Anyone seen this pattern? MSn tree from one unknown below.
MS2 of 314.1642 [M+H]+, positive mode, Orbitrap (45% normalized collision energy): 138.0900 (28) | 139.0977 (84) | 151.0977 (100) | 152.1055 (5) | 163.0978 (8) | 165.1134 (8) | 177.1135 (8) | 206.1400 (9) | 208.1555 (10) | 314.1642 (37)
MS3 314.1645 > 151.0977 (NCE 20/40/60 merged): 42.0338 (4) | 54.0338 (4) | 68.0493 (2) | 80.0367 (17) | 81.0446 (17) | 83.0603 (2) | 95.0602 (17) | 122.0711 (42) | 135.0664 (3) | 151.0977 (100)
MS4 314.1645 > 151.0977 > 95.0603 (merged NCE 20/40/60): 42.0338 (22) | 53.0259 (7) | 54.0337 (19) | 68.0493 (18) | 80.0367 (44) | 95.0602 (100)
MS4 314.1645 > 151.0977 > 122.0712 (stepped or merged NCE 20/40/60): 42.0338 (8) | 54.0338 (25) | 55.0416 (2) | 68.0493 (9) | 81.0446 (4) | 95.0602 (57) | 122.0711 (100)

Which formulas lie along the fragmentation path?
C13H24N5O2S+ -(C6H13NO2S)-> C7H11N4+ -(C2H4N2)-> C5H7N2+
C13H24N5O2S+ -(C6H13NO2S)-> C7H11N4+ -(CH3N)-> C6H8N3+
{"formula": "C13H23N5O2S", "smiles": "CN(C)c1cnnc(N2CCN(S(=O)(=O)CCC)CC2)c1"}
